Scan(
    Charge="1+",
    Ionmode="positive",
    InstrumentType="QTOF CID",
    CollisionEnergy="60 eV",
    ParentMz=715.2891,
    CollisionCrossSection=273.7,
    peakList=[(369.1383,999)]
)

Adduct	[2M+Na]+
Formula	C19H20F2N2O2
Fragments	369.1383 C19H20F2N2NaO2+
Rdbe	10
